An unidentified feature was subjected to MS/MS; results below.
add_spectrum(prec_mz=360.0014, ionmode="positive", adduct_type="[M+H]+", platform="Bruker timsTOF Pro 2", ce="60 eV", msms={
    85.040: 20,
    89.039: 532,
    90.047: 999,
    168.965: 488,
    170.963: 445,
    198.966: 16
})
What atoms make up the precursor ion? C12H15BrN3O3S+
Assign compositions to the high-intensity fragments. 168.965 C7H6Br+, 90.047 C7H6+, 89.039 C7H5+
Identify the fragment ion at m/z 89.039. C7H5+
What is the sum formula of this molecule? C12H14BrN3O3S
Rings/DBs: 7
Structure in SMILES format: Cc1noc(C(C)NS(=O)(=O)c2ccc(Br)c(C)c2)n1
Putative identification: 4-bromo-3-methyl-N-[1-(3-methyl-1,2,4-oxadiazol-5-yl)ethyl]benzene-1-sulfonamide
